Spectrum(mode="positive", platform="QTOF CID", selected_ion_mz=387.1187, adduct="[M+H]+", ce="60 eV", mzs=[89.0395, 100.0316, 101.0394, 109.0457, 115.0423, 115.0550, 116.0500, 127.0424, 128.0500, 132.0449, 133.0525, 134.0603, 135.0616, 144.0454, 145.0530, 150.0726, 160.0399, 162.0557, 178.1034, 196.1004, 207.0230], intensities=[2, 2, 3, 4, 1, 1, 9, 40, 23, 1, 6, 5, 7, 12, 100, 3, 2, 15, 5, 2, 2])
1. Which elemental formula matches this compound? C20H19FN2O3S
2. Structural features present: sulfonamide, benzene ring, pyridine, pyrrolidine, aryl fluoride
3. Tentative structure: c1(CC2CCCN2S(=O)(=O)c2ccc3[nH]c(=O)ccc3c2)ccc(F)cc1
4. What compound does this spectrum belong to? 6-({2-[(4-fluorophenyl)methyl]pyrrolidin-1-yl}sulfonyl)-1,2-dihydroquinolin-2-one
